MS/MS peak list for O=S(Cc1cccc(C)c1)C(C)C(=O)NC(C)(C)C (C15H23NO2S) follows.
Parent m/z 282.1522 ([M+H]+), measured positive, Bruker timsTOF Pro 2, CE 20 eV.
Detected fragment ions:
105.0707:999[C8H9+] 129.1152:23[C7H15NO+] 137.0431:54[C8H9S+] 226.0904:95[C11H16NO2S+] 282.1529:31[C15H24NO2S+]
Collision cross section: 163.8
